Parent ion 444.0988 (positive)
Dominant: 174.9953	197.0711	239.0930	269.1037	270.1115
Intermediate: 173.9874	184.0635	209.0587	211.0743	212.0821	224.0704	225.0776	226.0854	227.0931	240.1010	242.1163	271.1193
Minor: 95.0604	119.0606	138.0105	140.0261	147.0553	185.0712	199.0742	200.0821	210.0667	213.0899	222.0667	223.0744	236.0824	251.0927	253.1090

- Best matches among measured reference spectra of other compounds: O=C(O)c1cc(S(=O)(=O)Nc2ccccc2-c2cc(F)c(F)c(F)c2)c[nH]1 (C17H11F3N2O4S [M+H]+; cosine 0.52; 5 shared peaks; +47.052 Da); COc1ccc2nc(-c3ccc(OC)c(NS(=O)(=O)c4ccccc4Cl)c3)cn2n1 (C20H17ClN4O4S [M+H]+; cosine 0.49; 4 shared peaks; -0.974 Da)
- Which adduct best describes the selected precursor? [M+H]+
- Possible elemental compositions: C21H19Cl2N5O2 (-0.1 ppm), C18H15FN7O4P (+1.8 ppm), C23H17F3NO3P (+3.9 ppm); 146 CHNOPSFCl formulas within 5 ppm
- Which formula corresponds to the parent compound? C21H19Cl2N5O2
- Precursor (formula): C21H20Cl2N5O2+
- Formula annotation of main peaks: 269.1037 C14H13N4O2+; 239.0930 C13H11N4O+; 225.0776 C12H9N4O+
- Predicted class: Organoheterocyclic compounds > Benzopyrazoles > Indazoles
- Tentative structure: Clc1cncc(Cl)c1C(C)Oc1ccc2[nH]nc(C=Cc3cnn(CCO)c3)c2c1
- Which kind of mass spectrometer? Orbitrap ID-X
- Collision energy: NCE 45%
